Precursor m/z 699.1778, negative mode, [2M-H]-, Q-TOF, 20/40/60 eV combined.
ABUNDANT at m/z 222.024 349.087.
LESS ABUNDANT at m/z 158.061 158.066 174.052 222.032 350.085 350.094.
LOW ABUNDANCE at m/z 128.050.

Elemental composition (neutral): C16H18N2O5S. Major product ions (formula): 349.087 C16H17N2O5S-. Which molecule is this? 1-[(5-methoxyquinolin-8-yl)sulfonyl]piperidine-2-carboxylic acid. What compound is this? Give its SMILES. COc1ccc(S(=O)(=O)N2CCCCC2C(=O)O)c2ncccc12.
